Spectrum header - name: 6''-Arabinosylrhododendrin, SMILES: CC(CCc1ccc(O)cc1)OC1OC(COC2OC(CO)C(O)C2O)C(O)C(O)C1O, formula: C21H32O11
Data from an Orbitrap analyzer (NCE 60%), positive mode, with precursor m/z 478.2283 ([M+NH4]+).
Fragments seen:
Tall | 107.0490 [C7H7O+],85.0282 [C4H5O2+]
Medium | 69.0333 [C4H5O+],97.0282 [C5H5O2+],57.0333 [C3H5O+],73.0282 [C3H5O2+],173.0601 [C11H9O2+],55.0177 [C3H3O+]
